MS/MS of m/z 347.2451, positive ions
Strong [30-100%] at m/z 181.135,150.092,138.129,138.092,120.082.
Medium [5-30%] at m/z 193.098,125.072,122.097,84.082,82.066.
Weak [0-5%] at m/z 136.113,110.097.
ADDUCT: [M+H]+
FORMULA: C19H30N4O2
FRAGMENTS: 181.135 C10H17N2O+, 150.092 C9H12NO+, 138.129 C9H16N+, 138.092 C8H12NO+, 120.082 C8H10N+
SMILES: C=C(C)CN1CCC(NC(=O)NCc2c(C)cc(C)nc2OC)CC1
INSTRUMENT: Bruker timsTOF Pro 2
COLLISION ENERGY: 40 eV
CCS: 186.7
